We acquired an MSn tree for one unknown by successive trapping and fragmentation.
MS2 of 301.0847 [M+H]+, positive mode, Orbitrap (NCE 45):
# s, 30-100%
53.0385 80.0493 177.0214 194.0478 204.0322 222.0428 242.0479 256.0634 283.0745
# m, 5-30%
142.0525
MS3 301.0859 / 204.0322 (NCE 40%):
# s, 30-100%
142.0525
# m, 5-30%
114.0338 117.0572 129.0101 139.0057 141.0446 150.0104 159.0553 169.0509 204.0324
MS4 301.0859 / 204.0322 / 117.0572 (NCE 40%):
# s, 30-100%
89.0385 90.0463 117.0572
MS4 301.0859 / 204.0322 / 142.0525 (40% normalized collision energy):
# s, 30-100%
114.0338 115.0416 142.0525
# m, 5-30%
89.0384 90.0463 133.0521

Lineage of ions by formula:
C15H14ClN4O+, minus C5H7NO gives C10H7ClN3+, minus CHClN gives C9H6N2+
Formula	C15H13ClN4O
Smiles	n1c(NC(=O)CC2(C#N)CC2)ccn1-c1ccccc1Cl
